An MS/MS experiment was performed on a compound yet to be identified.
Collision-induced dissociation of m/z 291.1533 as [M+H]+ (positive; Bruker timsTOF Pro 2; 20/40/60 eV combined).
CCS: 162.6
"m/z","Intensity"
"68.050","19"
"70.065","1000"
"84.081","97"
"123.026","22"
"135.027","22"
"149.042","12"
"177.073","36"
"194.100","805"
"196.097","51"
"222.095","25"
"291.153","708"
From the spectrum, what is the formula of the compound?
C16H22N2OS
Structure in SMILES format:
O=C(C1CCCN1)N1CCC(CSc2ccccc2)C1
What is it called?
3-[(phenylsulfanyl)methyl]-1-(pyrrolidine-2-carbonyl)pyrrolidine
